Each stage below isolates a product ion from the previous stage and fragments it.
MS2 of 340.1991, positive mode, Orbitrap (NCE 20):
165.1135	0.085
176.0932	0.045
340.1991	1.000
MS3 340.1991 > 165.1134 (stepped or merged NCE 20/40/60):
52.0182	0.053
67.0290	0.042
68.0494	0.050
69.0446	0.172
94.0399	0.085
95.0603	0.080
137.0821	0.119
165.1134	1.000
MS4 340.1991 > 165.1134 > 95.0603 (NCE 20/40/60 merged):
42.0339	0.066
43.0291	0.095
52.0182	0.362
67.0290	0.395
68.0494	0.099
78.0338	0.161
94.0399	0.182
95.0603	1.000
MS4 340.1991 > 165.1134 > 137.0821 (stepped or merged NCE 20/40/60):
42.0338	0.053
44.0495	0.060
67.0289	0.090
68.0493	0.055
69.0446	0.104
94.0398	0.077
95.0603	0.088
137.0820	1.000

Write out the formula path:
C16H22N9+ -(C8H9N5)-> C8H13N4+ -(C2H4)-> C6H9N4+
Ion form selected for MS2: [M+H]+
What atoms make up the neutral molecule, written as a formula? C16H21N9
Report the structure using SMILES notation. CCNc1ccnc(N2CCN(c3nccn4c(C)nnc34)CC2)n1
